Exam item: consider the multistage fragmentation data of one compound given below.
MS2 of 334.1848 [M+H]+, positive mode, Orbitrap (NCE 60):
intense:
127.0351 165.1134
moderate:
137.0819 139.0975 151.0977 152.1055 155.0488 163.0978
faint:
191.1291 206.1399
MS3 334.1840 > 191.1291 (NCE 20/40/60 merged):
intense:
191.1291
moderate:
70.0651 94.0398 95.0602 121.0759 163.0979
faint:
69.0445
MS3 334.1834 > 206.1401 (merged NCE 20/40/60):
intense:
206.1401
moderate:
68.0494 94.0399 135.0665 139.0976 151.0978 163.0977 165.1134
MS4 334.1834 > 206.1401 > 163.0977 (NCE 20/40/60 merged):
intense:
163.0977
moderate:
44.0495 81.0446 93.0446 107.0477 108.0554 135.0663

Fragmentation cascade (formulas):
C17H22F2N5+ -(C7H7F2N)-> C10H15N4+
C17H22F2N5+ -(C7H6F2)-> C10H16N5+ -(C2H5N)-> C8H11N4+
Formula: C17H21F2N5
Smiles: CCNc1nccc(N2CCN(Cc3ccc(F)cc3F)CC2)n1
